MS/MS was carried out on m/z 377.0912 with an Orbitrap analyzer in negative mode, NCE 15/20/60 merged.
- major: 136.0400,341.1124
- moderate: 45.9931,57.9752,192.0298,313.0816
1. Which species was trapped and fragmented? [M+Cl]-
2. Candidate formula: C18H18N2O5
3. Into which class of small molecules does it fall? Organic acids and derivatives > Carboxylic acids and derivatives > Amino acids, peptides, and analogues
4. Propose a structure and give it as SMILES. CCOC(=O)C(Cc1ccc([N+](=O)[O-])cc1)NC(=O)c1ccccc1
